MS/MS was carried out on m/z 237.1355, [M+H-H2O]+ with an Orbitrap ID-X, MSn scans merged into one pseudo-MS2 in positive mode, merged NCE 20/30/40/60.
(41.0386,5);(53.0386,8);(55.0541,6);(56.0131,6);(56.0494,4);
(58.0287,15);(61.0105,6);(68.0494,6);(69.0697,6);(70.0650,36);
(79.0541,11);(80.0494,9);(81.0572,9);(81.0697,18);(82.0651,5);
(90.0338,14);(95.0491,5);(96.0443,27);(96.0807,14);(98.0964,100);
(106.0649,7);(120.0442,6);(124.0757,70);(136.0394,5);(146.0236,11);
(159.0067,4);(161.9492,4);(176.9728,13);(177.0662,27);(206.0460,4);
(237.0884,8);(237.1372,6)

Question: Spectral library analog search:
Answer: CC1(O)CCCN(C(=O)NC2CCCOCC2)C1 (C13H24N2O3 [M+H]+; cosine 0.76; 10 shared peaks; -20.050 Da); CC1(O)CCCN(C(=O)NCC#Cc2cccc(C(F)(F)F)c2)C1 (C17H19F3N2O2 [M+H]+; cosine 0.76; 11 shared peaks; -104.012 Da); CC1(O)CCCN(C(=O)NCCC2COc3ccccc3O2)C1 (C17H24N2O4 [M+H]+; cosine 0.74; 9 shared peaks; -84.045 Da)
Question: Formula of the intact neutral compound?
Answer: C11H18N4O3
Question: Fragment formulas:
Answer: 124.0757 C7H10NO+; 98.0964 C6H12N+; 96.0443 C5H6NO+; 81.0697 C6H9+; 70.0650 C4H8N+
Question: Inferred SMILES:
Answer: Cc1nc(CNC(=O)N2CCCC(C)(O)C2)no1
